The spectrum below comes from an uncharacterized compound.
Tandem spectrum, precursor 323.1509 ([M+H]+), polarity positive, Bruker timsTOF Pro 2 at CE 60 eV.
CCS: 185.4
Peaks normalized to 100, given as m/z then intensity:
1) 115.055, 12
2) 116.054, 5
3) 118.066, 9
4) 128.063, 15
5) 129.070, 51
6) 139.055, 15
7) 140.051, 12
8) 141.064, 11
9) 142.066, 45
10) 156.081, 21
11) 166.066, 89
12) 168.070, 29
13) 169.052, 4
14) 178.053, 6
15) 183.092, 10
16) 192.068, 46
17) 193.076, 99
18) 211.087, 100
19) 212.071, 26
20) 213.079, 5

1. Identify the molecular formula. C18H18N4O2
2. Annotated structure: Cc1cccc(-c2ccc(C(=O)NCCn3ccnc3)c(=O)[nH]2)c1
